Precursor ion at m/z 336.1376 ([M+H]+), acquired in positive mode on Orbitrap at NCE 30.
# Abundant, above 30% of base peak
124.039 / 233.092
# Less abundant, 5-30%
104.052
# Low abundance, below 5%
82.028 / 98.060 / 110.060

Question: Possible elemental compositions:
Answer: C16H21N3O3S (-0.1 ppm), C14H15F2N7O (-0.9 ppm), C16H18F5NO (-1.6 ppm), C16H19ClFN5 (-2.9 ppm), C13H19F2N3O5 (+3.1 ppm); 30 CHNOPSFCl formulas within 5 ppm
Question: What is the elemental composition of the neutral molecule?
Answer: C16H21N3O3S
Question: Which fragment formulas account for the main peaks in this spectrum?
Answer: 233.092 C12H13N2O3+, 124.039 C6H6NO2+, 104.052 C4H10NS+
Question: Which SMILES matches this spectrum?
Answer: Cc1noc(C)c1C(=O)NCC(c1ccoc1)N1CCSCC1
